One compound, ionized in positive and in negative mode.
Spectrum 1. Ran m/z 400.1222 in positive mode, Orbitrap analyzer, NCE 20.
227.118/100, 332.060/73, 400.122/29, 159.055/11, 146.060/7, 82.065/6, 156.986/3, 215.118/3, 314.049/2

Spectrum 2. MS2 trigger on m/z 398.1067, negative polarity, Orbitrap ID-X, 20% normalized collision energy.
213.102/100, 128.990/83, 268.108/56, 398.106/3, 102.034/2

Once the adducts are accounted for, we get 399.1149 from 400.1222 as [M+H]+; 399.1140 from 398.1067 as [M-H]-.
Question: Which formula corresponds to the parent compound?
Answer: C21H19ClFN3O2
Question: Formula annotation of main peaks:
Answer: from the [M-H]- precursor, 268.108 C15H14N3O2-; 213.102 C13H13N2O-; 128.990 C6H3ClF-
Question: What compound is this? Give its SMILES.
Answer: O=C(NCc1nn(C2CCCC2)c(=O)c2ccccc12)c1c(F)cccc1Cl
